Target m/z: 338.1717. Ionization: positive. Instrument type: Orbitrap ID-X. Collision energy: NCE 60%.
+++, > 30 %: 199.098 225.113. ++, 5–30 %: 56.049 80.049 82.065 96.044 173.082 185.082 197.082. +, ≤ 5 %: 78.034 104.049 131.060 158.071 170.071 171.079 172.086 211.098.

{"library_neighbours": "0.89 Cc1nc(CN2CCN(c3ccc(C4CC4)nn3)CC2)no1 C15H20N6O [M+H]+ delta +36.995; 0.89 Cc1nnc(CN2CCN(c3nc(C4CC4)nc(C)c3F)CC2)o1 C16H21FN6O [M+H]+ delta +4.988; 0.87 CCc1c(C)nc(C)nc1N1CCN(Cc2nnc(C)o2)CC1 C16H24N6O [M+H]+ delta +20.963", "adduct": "[M+H]+", "formula": "C17H19N7O", "fragments": "225.113 C13H13N4+; 199.098 C11H11N4+; 173.082 C9H9N4+", "smiles": "c1cc(-c2ccccn2)nnc1N1CCN(Cc2nc(C)no2)CC1"}
